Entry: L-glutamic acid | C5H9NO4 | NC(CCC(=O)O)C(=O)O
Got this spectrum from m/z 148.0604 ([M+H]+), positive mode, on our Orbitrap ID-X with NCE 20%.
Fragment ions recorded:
major: [84.0440 102.0546]
moderate: [130.0495 148.0601]
minor: [56.0492 85.0280]
